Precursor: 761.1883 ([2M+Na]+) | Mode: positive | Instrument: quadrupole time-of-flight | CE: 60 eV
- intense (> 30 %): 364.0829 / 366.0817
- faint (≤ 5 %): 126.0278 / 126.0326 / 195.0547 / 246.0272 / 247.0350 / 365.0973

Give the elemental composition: C18H16ClN5O2
What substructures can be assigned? amide; benzene ring; aryl chloride
Connectivity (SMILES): CC(C(=O)N1CCOc2c(Cl)cccc21)n1nnc(-c2ccccc2)n1
State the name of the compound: 1-(8-chloro-3,4-dihydro-2H-1,4-benzoxazin-4-yl)-2-(5-phenyl-2H-1,2,3,4-tetrazol-2-yl)propan-1-one
